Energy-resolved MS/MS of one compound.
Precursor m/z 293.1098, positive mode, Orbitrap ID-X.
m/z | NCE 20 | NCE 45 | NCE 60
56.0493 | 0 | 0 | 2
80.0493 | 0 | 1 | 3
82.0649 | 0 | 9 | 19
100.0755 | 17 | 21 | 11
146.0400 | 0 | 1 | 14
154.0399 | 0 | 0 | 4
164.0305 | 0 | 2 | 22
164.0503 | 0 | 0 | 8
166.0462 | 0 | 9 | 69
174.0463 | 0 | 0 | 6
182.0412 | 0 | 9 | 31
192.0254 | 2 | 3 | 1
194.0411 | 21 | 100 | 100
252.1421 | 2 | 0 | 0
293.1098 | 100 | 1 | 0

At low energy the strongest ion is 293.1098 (C15H15F2N2O2+), but at high energy 194.0411 (C10H6F2NO+) outgrows it.
1. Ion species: [M+H]+
2. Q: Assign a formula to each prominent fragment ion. 194.0411 C10H6F2NO+, 166.0462 C9H6F2N+, 164.0305 C9H4F2N+, 146.0400 C9H5FN+, 100.0755 C5H10NO+, 82.0649 C5H8N+
3. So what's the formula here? C15H14F2N2O2
4. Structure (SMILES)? n1cc(C(=O)N2CCCC(O)C2)cc2c(F)ccc(F)c12
